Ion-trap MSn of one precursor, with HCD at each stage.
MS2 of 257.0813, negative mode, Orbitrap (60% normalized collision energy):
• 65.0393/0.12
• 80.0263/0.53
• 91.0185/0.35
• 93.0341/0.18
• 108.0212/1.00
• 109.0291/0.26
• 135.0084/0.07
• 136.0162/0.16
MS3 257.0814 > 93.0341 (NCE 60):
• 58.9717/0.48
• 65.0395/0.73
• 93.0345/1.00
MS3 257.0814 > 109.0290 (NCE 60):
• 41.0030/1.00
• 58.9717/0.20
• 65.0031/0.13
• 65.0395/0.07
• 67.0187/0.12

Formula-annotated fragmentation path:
C15H13O4- -(C9H8O3)-> C6H5O-
C15H13O4- -(C9H8O2)-> C6H5O2-
1. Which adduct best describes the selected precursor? [M-H]-
2. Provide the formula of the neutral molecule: C15H14O4
3. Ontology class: Alpha-methyldeoxybenzoin flavonoids
4. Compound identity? O-Desmethylangolensin
5. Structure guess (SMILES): CC(C(=O)c1ccc(O)cc1O)c1ccc(O)cc1
